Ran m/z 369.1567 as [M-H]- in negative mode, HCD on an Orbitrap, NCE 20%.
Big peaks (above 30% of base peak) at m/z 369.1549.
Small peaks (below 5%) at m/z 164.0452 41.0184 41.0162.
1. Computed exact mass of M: 370.1641
2. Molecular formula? C19H22N4O4
3. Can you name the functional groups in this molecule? amide; alcohol; benzene ring; pyrazole; pyrimidine
4. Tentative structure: Cc1[nH]c2cc(=O)[nH]n2c(=O)c1CCC(=O)NC(CO)Cc1ccccc1
5. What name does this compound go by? N-(1-benzyl-2-hydroxy-ethyl)-3-(5-methyl-2,7-dioxo-1,4-dihydropyrazolo[1,5-a]pyrimidin-6-yl)propanamide
